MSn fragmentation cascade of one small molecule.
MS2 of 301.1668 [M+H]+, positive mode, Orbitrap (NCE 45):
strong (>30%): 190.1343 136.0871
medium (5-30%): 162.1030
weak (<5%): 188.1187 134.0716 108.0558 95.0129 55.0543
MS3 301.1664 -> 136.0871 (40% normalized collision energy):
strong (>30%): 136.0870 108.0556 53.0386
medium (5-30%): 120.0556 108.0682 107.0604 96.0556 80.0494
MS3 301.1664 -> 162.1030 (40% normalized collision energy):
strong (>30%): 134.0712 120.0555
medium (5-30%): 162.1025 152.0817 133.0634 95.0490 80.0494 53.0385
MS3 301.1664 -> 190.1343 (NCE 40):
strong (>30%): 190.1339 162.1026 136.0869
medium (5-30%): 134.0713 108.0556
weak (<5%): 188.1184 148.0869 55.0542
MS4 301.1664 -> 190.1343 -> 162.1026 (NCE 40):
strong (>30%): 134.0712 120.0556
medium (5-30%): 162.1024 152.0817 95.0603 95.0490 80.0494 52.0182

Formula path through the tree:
C16H21N4O2+ -(C9H11NO2)-> C7H10N3+
C16H21N4O2+ -(C7H9NO2)-> C9H12N3+
C16H21N4O2+ -(C5H5NO2)-> C11H16N3+ -(C2H4)-> C9H12N3+
Q: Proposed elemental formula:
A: C16H20N4O2
Q: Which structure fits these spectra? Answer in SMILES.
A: O=C(NC1CCN(c2cc(C3CC3)[nH]n2)CC1)c1ccco1
